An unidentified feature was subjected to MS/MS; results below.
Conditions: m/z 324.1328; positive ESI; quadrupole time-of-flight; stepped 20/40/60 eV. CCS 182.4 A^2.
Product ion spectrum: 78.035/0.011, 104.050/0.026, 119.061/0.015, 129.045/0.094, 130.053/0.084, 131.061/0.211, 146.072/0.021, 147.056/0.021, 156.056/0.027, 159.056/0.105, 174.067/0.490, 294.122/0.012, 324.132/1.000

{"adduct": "[M+H]+", "neutral_mass": "323.1245", "precursor_ion": "C16H17F3N3O+", "fragments": "174.067 C9H8N3O+, 159.056 C9H7N2O+, 131.061 C8H7N2+, 130.053 C8H6N2+, 129.045 C8H5N2+", "formula": "C16H16F3N3O", "rdbe": "9", "groups": "amide, pyridine, trifluoromethyl", "smiles": "N(C(=O)c1cnc2cnccc2c1)C1CCC(C(F)(F)F)CC1", "name": "N-[4-(trifluoromethyl)cyclohexyl]-1,7-naphthyridine-3-carboxamide"}
